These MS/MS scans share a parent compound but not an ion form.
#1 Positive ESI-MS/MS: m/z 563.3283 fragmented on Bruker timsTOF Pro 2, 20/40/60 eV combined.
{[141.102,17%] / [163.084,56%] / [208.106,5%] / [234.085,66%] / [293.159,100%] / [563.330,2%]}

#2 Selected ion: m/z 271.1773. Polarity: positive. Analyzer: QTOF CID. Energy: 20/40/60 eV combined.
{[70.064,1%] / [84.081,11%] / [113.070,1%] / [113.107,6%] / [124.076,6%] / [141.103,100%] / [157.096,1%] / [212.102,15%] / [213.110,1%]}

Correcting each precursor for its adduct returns 270.1695 from 563.3283 as [2M+Na]+; 270.1700 from 271.1773 as [M+H]+.
formula: C12H22N4O3
fragments: from the [M+H]+ precursor, 212.102 C9H14N3O3+; 141.103 C7H13N2O+; 124.076 C7H10NO+; 113.107 C6H13N2+; 84.081 C5H10N+
smiles: CC(C)NC(=O)NC(=O)C(C)N(C)C1CCNC1=O
